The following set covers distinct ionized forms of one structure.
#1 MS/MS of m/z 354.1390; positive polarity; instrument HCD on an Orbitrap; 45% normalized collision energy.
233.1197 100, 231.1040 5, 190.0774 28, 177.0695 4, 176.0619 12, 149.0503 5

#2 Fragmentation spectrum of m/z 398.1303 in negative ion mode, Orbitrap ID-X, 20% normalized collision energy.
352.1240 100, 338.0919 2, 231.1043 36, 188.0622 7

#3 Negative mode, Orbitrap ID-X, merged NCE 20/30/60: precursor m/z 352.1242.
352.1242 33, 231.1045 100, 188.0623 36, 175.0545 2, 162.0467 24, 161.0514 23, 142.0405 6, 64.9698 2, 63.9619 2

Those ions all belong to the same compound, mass 353.1317 from 354.1390 as [M+H]+; 353.1321 from 398.1303 as [M+HCOO]-; 353.1315 from 352.1242 as [M-H]-.
1. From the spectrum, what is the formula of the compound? C15H20FN5O2S
2. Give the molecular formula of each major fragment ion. from the [M+HCOO]- precursor, 352.1240 C15H19FN5O2S-
3. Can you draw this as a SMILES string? CC(C)NS(=O)(=O)N1CCN(c2ncnc3c(F)cccc23)CC1
